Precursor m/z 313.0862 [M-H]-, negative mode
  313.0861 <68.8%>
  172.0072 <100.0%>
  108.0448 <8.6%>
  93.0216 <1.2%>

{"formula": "C13H18N2O5S", "smiles": "COc1cncc(S(=O)(=O)N2CCCC(C)C2C(=O)O)c1", "instrument": "Bruker timsTOF Pro 2", "collision_energy": "20 eV", "ccs": "164.9"}
